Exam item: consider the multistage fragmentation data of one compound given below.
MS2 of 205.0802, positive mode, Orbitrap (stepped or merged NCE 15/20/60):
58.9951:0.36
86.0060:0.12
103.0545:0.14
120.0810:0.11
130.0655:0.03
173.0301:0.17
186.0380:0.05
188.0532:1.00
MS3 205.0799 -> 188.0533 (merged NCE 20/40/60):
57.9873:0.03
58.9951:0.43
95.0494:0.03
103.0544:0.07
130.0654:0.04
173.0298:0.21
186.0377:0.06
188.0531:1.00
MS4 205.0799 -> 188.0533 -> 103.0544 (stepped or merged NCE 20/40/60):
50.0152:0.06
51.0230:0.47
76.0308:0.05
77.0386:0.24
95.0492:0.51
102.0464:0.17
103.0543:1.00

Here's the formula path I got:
C11H13N2S+ -(H3N)-> C11H10NS+ -(C3H3NS)-> C8H7+
1. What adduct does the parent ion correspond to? [M+H]+
2. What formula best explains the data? C11H12N2S
3. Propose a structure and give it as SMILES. NC(Cc1ccccc1)c1nccs1
